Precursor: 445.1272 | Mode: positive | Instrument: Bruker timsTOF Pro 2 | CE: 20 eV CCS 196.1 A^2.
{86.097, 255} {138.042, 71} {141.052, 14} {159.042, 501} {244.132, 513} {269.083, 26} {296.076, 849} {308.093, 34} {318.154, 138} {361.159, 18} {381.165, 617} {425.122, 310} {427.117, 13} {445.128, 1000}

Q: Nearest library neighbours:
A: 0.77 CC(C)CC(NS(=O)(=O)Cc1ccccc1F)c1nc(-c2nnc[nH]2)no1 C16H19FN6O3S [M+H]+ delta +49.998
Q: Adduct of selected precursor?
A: [M+H]+
Q: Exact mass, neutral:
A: 444.1191
Q: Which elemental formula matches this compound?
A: C17H19F3N6O3S
Q: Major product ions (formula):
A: 425.122 C17H19F2N6O3S+, 86.097 C5H12N+
Q: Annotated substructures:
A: sulfonamide, benzene ring, trifluoromethyl
Q: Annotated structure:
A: CC(C)CC(NS(=O)(=O)Cc1cccc(C(F)(F)F)c1)c1nc(-c2nnc[nH]2)no1
